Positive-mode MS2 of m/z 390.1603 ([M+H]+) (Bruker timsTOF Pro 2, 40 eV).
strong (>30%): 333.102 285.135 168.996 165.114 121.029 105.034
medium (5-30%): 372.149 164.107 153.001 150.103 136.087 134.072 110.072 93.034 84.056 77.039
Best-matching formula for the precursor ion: C18H24N5O3S+
Main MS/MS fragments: 333.102 C15H17N4O3S+, 168.996 C7H5O3S+, 105.034 C7H5O+
Note: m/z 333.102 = C15H17N4O3S+
Chemical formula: C18H23N5O3S
Predicted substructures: amide; sulfonamide; benzene ring; piperidine
Write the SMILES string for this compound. Cn1cnnc1C1CCCN(S(=O)(=O)c2cccc(C(=O)NC3CC3)c2)C1
